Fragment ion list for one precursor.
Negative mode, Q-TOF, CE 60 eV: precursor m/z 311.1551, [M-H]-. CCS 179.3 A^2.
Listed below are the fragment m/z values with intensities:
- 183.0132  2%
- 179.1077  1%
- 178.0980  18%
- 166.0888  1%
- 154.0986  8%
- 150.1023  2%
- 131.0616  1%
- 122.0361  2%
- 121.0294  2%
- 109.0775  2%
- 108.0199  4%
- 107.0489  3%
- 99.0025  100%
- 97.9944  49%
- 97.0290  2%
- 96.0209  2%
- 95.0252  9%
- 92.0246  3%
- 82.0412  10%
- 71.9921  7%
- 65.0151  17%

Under [M-H]-, neutral M equals 311.1551 + 1.0073 = 312.1624 Da.
29 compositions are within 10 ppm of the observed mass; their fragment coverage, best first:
C14H24N4O2S +1.2 ppm, 99%
C10H20N10S +9.8 ppm, 99%
C15H25N2O3P +6.7 ppm, 97%
C16H25ClN2O2 +6.2 ppm, 95%
Fragment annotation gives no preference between C14H24N4O2S and C10H20N10S; C14H24N4O2S is the formula (+1.2 ppm, RDBE 5).
Annotated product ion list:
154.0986 C7H12N3O-, loss of C7H11NOS
99.0025 C3H3N2S-, loss of C11H20N2O2
97.9944 C3H2N2S-, loss of C11H21N2O2
Assigned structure CC(C)CC(NC(=O)C(C)N(C)C)C(=O)Nc1nccs1; molecular formula C14H24N4O2S.
